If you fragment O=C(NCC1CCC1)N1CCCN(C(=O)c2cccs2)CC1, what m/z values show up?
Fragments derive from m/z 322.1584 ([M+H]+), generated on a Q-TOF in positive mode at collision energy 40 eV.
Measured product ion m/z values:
strong (>30%): 110.9902
medium (5-30%): 168.0485 211.0911
weak (<5%): 140.0169 237.0702
